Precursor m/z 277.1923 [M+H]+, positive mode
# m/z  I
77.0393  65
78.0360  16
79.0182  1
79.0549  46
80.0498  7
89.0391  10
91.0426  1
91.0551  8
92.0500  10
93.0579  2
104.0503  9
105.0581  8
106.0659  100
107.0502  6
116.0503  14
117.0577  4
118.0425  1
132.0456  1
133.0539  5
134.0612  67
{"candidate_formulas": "C14H29O3P (-1.5 ppm), C9H24N8S (+2.0 ppm), C15H29ClO2 (-2.1 ppm), C16H24N2O2 (+4.5 ppm), C13H28N2O2S (-7.7 ppm); 8 CHNOPSFCl formulas within 10 ppm", "formula": "C16H24N2O2", "smiles": "NC(=O)c1cccc(CNCC2(O)CCCCCC2)c1", "instrument": "Bruker timsTOF Pro 2", "collision_energy": "60 eV", "ccs": "172.4"}
